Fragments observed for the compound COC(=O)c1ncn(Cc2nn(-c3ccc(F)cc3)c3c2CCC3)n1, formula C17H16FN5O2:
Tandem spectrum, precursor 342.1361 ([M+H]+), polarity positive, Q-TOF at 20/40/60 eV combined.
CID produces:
abundant [above 30% of base peak]:
215.0986
less abundant [5-30%]:
135.0482	174.0711
low abundance [below 5%]:
67.0542	95.0294	122.0403	148.0563	160.0562	173.0556	175.0787	186.0693	187.0690	188.0860	200.0746
